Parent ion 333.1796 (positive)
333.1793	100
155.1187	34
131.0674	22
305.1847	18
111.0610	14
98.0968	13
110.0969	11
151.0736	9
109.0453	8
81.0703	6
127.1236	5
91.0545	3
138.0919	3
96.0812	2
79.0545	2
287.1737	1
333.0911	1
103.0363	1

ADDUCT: [M+H]+
NEUTRAL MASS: 332.1712
FORMULA: C16H23F3N2O2
SMILES: O=C1CN(C(=O)C2CCCC(C(F)(F)F)C2)C2CCCCC2N1
INSTRUMENT: Bruker timsTOF Pro 2
COLLISION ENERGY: stepped 20/40/60 eV
CCS: 178.3
